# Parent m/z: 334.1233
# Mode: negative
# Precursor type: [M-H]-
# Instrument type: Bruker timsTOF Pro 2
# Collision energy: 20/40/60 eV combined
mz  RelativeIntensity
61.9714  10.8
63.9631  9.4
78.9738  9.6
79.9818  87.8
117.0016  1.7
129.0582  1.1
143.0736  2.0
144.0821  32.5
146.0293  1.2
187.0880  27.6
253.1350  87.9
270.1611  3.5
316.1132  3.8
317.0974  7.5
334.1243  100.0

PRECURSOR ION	C16H20N3O3S-
FORMULA	C16H21N3O3S
NAME	[1-(4,5-dimethyl-1H-indole-2-carbonyl)pyrrolidin-2-yl]methanesulfonamide
SMILES	Cc1ccc2[nH]c(C(=O)N3CCCC3CS(N)(=O)=O)cc2c1C
